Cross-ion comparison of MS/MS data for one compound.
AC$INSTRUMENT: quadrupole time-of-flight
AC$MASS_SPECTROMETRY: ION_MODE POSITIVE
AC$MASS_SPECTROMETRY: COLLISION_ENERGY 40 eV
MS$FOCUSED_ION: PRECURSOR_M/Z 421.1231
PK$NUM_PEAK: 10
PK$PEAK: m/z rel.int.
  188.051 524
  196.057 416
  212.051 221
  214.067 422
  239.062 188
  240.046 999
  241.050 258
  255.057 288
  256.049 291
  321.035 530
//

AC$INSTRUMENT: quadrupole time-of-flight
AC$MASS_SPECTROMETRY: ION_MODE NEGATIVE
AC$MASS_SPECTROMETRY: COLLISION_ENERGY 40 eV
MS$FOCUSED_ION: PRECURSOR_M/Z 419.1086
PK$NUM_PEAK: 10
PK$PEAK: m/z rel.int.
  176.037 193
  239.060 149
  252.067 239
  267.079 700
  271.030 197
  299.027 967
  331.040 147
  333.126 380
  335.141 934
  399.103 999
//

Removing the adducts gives 420.1158 from 421.1231 as [M+H]+, 420.1159 from 419.1086 as [M-H]-.
{"formula": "C20H21FN2O5S", "fragments": "from the [M+H]+ precursor, 321.035 C14H10FN2O4S+; 240.046 C14H7FNO2+; 214.067 C13H9FNO+; 212.051 C13H7FNO+; 196.057 C13H7FN+", "smiles": "COC(=O)c1ccc(F)c(NC(=O)c2cccc(S(=O)(=O)NC3CCCC3)c2)c1", "name": "methyl 3-[3-(cyclopentylsulfamoyl)benzamido]-4-fluorobenzoate"}
